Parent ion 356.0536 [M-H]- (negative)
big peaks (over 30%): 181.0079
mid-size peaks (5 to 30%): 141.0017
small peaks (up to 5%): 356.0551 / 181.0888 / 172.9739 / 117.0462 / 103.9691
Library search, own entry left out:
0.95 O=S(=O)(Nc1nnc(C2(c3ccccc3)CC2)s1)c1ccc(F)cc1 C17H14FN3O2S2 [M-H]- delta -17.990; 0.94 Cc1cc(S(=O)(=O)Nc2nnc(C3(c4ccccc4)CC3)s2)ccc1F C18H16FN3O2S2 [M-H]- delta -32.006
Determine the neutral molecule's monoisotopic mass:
357.0606
Candidate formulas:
C13H12FN3O8 (+0.1 ppm), C17H15N3O2S2 (+0.9 ppm), C11H17F2N3O4S2 (-5.5 ppm); 124 CHNOPSFCl formulas within 10 ppm
Chemical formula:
C17H15N3O2S2
Top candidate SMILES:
O=S(=O)(Nc1nnc(C2(c3ccccc3)CC2)s1)c1ccccc1
MS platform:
Bruker timsTOF Pro 2
Energy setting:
40 eV
Collision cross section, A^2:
185.2
